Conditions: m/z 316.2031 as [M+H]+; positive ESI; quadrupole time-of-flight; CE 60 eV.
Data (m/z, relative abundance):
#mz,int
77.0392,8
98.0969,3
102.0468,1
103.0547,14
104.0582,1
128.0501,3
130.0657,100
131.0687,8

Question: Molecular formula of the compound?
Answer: C18H25N3O2
Question: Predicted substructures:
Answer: tertiary amine; carbamate; benzene ring; indole; piperidine
Question: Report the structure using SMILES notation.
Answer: CCNC(=O)OCC1CCCCN1Cc1cccc2[nH]ccc12
